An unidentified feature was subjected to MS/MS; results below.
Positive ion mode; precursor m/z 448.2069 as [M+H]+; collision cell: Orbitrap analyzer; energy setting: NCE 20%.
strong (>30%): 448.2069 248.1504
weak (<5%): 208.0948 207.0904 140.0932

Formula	C21H24F3N7O
Groups	amide, nitrile, benzene ring, trifluoromethyl
Smiles	CNc1nc(C)nc(NC2CCCC(C(=O)NCc3ccc(C#N)cc3C(F)(F)F)C2)n1
